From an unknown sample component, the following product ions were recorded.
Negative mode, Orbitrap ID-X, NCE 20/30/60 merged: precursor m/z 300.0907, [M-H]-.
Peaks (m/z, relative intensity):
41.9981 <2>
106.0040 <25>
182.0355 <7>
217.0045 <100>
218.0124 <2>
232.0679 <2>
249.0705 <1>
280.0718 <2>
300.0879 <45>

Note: [M-H]- assumed; M = 300.0907 + 1.0073 = 301.0980 Da.
Formula: C16H16ClN3O, -0.7 ppm, RDBE 10 (one of 15 candidates at 5 ppm).
Product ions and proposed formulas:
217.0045 C10H4ClN3O-, loss of C6H11
182.0355 C10H4N3O-, loss of C6H11Cl
106.0040 C4N3O-, loss of C12H15Cl
Substructure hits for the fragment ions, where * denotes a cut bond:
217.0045 *Nc1oc(-c2ccccc2Cl)nc1C#N
182.0355 *Nc1oc(-c2ccccc2*)nc1C#N
106.0040 *Nc1oc(*)nc1C#N
Hence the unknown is N#Cc1nc(-c2ccccc2Cl)oc1NC1CCCCC1, corresponding to C16H16ClN3O.
